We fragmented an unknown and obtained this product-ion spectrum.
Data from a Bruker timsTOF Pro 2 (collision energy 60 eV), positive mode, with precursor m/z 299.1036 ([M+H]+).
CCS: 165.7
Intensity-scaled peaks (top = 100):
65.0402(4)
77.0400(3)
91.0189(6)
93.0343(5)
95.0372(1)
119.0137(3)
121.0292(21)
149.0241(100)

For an [M+H]+ ion, the uncharged species has mass 299.1036 - 1.0073 = 298.0963 Da.
formula_candidates=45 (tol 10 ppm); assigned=C16H14N2O4; error=+3.2 ppm; rdbe=11
Top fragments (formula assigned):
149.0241 C8H5O3+, loss of C8H10N2O
121.0292 C7H5O2+, loss of C9H10N2O2
93.0343 C6H5O+, loss of C10H10N2O3
91.0189 C6H3O+, loss of C10H12N2O3
65.0402 C5H5+, loss of C11H10N2O4
Possible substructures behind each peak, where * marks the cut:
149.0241 *C(=O)c1cccc2c1OCO2
121.0292 *c1cccc2c1OCO2
Everything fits n1cccc2c1OC(C)CN2C(=O)c1cccc2c1OCO2, a C16H14N2O4 molecule.
